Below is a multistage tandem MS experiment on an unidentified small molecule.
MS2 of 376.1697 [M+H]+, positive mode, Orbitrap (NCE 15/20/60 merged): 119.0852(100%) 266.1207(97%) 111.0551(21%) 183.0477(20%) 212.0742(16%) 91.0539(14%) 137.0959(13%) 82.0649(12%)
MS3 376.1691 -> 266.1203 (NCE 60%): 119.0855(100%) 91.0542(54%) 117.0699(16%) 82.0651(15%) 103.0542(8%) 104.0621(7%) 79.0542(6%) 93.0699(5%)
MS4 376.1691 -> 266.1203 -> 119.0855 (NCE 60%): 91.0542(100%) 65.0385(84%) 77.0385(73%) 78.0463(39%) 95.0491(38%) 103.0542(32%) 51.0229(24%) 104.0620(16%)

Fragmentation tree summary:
C19H26N3O3S+ -(C5H6N2O)-> C14H20NO2S+ -(C5H9NO2S)-> C9H11+
FORMULA	C19H25N3O3S
SMILES	Cc1cnc(OC2CCN(S(=O)(=O)c3c(C)cc(C)cc3C)CC2)nc1
